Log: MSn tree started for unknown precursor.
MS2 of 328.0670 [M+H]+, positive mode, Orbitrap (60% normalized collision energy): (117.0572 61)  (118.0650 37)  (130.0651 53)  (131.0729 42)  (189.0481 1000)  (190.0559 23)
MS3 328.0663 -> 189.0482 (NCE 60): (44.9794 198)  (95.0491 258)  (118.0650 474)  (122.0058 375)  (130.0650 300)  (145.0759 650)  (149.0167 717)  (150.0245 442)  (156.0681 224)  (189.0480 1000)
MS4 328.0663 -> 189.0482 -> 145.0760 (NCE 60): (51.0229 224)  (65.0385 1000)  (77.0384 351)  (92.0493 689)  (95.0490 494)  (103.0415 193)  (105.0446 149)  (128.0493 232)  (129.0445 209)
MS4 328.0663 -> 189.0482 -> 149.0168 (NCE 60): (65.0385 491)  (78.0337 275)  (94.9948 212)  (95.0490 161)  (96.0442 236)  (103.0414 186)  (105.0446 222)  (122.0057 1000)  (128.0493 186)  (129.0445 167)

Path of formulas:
C17H15ClN3S+ -(C7H6ClN)-> C10H9N2S+ -(CS)-> C9H9N2+
C17H15ClN3S+ -(C7H6ClN)-> C10H9N2S+ -(C3H4)-> C7H5N2S+
1. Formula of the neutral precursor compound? C17H14ClN3S
2. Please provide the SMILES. Cc1csc(=NN=Cc2ccccc2Cl)n1-c1ccccc1
